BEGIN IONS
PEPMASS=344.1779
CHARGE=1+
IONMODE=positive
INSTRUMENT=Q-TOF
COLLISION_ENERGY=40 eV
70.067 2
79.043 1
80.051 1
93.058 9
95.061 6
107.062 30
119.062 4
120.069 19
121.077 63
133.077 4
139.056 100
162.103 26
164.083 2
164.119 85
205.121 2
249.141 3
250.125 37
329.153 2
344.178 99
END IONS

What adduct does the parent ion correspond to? [M+H]+. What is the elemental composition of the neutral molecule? C19H22FN3O2. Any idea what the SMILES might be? COc1ccc(CCC(=O)N2CCN(c3ccncc3)CC2)cc1F.
